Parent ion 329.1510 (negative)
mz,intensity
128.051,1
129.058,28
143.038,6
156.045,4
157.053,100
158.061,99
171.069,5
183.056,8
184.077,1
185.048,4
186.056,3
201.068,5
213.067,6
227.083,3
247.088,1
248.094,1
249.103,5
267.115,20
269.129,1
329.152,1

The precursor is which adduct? [M-H]-
State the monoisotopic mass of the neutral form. 330.1580
Give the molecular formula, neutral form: C18H22N2O4
Product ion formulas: 267.115 C16H15N2O2-; 213.067 C12H9N2O2-; 183.056 C11H7N2O-; 158.061 C10H8NO-; 157.053 C10H7NO-
Give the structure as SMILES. COCC1(CO)CCN(C(=O)c2cnc3cc(C)ccc3c2O)C1
Instrument: Bruker timsTOF Pro 2
CE: 60 eV
Collision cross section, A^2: 181.8
